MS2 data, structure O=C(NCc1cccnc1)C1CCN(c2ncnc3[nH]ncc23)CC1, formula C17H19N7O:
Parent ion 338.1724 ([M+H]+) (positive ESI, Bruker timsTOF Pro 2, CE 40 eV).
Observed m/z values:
# short [below 5%]
136.0629 [C5H6N5+] 200.0933 [C10H10N5+]
# medium [5-30%]
92.0504 [C6H6N+] 109.0767 [C6H9N2+] 174.0784 [C8H8N5+] 201.1013 [C12H13N2O+] 212.0941 [C11H10N5+] 338.1734 [C17H20N7O+]
# tall [above 30% of base peak]
148.0625 [C6H6N5+] 202.1093 [C10H12N5+] 230.1046 [C11H12N5O+]
Collision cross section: 171.8
